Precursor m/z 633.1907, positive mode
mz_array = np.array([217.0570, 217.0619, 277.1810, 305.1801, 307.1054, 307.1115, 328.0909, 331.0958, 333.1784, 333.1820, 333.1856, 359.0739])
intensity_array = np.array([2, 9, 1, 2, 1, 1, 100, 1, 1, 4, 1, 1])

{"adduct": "[2M+Na]+", "formula": "C14H15N3O5", "groups": "ester; amide; benzene ring; pyrimidine", "smiles": "[nH]1c(=O)c2ccccc2n(CCC(=O)OC(C)C(N)=O)c1=O", "instrument": "Bruker timsTOF Pro 2", "collision_energy": "40 eV", "ccs": "231.8"}
